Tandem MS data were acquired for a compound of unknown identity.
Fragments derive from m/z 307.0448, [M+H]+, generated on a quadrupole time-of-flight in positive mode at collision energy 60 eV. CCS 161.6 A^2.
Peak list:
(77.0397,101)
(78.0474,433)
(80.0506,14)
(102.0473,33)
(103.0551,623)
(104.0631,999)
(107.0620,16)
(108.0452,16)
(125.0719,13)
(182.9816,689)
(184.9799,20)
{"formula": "C14H15BrN2O", "groups": "alcohol; aniline nitrogen; benzene ring; pyridine; aryl bromide", "smiles": "Cc1ccc(CNc2ccc(CO)cn2)c(Br)c1"}
